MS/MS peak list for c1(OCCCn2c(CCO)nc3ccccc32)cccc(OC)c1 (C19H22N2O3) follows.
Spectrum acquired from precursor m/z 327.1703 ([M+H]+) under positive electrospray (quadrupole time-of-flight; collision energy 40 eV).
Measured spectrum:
strong (>30%): 132.0686 137.0602 159.0923
medium (5-30%): 107.0493 145.0766 165.0914 187.1235 327.1706
